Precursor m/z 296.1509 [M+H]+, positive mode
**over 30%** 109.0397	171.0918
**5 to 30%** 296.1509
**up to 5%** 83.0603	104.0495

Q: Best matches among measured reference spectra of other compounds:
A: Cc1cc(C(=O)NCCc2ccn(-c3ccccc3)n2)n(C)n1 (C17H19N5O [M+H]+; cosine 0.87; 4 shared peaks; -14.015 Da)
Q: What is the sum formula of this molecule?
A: C16H17N5O
Q: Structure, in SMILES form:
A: Cn1nccc1C(=O)NCCc1cnn(-c2ccccc2)c1
Q: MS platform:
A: Orbitrap ID-X
Q: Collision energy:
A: NCE 30%
